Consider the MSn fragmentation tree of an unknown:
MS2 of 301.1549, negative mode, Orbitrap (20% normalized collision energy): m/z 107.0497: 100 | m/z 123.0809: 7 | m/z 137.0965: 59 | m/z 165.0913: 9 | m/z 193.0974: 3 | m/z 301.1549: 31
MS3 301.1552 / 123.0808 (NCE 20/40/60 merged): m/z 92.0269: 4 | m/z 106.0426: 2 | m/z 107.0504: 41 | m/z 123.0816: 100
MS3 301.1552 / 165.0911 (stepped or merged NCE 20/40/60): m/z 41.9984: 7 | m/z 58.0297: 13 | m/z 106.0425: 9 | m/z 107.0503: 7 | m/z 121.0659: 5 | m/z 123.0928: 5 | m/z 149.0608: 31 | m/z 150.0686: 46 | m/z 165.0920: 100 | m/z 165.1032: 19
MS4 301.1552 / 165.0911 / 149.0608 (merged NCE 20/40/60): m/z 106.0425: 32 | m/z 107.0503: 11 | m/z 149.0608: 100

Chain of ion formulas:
C17H21N2O3-, minus C9H10N2O2 gives C8H11O-
Question: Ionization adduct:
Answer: [M-H]-
Question: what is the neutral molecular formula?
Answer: C17H22N2O3
Question: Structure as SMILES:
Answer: Cc1ccccc1OCC(=O)NN=C1CC(=O)CC(C)(C)C1
